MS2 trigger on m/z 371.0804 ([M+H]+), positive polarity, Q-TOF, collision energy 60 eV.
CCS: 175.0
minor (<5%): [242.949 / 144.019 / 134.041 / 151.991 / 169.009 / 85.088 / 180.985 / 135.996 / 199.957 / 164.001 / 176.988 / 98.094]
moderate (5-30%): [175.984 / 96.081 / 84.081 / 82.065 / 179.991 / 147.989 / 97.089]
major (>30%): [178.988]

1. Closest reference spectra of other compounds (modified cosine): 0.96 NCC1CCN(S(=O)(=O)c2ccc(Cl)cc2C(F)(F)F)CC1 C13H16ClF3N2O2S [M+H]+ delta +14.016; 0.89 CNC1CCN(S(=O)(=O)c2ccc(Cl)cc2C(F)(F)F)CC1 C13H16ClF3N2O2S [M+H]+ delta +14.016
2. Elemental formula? C14H18ClF3N2O2S
3. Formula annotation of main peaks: 242.949 C7H3ClF3O2S+; 97.089 C6H11N+; 96.081 C6H10N+; 84.081 C5H10N+; 82.065 C5H8N+
4. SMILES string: CNCC1CCN(S(=O)(=O)c2ccc(Cl)cc2C(F)(F)F)CC1
